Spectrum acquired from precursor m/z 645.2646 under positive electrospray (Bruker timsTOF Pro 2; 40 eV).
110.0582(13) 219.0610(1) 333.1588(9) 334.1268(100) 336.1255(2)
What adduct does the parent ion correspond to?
[2M+Na]+
Neutral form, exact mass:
311.1369
Which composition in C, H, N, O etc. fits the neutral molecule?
C15H21NO6
Which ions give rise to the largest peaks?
334.1268 C15H21NNaO6+, 110.0582 C4H9NNaO+
Please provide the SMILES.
COCCN(CC(=O)O)C(=O)c1cc(OC)c(C)c(OC)c1
